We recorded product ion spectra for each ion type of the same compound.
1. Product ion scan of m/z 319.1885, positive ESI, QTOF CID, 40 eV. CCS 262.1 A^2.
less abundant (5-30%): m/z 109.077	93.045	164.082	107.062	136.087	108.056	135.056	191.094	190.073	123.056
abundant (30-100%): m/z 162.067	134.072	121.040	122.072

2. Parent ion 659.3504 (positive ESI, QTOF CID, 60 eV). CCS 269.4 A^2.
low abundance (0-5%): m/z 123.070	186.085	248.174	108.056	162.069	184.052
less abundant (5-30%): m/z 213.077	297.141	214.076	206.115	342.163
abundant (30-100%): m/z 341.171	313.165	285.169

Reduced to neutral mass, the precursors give 318.1812 from 319.1885 as [M+H]+, 318.1806 from 659.3504 as [2M+Na]+.
- Best-fit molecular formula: C15H22N6O2
- Interpreted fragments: from the [M+H]+ precursor, 191.094 C9H11N4O+; 190.073 C8H8N5O+; 164.082 C8H10N3O+; 162.067 C8H8N3O+
- Structure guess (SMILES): Cc1c(C(=O)N2CC(C)(CCOC)C2)nnn1-c1ccn(C)n1
